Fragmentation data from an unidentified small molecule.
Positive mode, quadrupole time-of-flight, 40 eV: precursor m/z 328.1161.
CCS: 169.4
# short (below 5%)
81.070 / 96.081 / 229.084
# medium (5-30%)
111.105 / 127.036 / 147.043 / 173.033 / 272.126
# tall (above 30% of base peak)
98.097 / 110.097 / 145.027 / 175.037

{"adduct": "[M+H-NH3]+", "formula": "C16H19F3N2O3", "groups": "amide, benzene ring, trifluoromethyl", "smiles": "CN(C(=O)COc1cccc(C(F)(F)F)c1)C1(C(N)=O)CCCC1", "name": "1-{N-methyl-2-[3-(trifluoromethyl)phenoxy]acetamido}cyclopentane-1-carboxamide"}
